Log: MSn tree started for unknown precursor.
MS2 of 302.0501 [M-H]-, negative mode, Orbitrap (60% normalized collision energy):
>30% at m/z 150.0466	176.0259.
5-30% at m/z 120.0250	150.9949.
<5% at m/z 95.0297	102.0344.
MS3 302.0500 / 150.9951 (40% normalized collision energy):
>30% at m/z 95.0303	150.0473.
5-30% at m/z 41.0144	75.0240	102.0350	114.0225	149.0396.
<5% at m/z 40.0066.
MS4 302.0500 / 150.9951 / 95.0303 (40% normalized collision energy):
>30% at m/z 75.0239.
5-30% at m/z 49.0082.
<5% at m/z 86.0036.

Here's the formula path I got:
C15H10ClFN3O-, minus C7H6FN3 gives C8H4ClO-
Anyone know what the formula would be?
C15H11ClFN3O
Enter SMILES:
O=C(Cc1cccc(Cl)c1)Nc1n[nH]c2cccc(F)c12
What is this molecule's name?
EDJ-MED-c8e7a002-13
